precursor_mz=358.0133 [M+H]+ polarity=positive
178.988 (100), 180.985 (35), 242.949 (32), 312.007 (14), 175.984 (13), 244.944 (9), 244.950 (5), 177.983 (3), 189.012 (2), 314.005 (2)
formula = C12H11ClF3NO4S
precursor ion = C12H12ClF3NO4S+
fragments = 312.007 C11H10ClF3NO2S+, 242.949 C7H3ClF3O2S+, 178.988 C7H3ClF3+
neutral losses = CH2O2 (formic acid (or H2O + CO)) to 312.007
rdbe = 6
smiles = O=C(O)C1CCCN1S(=O)(=O)c1cc(Cl)ccc1C(F)(F)F
instrument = Bruker timsTOF Pro 2
collision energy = 40 eV
ccs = 175.5
